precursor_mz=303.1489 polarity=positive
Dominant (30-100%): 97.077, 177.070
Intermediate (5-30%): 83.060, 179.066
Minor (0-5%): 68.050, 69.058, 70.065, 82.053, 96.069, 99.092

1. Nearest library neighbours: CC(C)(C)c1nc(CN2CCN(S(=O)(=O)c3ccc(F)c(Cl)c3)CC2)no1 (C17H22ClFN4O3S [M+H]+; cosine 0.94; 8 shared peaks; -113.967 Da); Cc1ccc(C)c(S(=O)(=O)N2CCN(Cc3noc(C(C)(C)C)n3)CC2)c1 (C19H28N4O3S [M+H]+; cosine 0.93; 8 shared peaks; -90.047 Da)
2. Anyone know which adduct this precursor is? [M+H]+
3. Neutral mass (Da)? 302.1413
4. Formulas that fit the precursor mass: C12H22N4O3S (+1.2 ppm), C7H17F3N8O2 (-3.4 ppm), C9H20F2N4O5 (+4.8 ppm); 31 CHNOPSFCl formulas within 10 ppm
5. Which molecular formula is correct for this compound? C12H22N4O3S
6. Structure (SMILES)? CC(C)(C)c1nc(CN2CCN(S(C)(=O)=O)CC2)no1
7. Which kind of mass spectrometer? Bruker timsTOF Pro 2
8. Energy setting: 40 eV
9. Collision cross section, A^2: 172.9
